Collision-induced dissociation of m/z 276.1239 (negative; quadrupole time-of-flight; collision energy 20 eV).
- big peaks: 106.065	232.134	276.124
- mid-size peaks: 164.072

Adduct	[M-H]-
Neutral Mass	277.1314
Formula	C15H19NO4
Rdbe	7
Smiles	Cc1ccc(NC(=O)COC2CCCC2)cc1C(=O)O
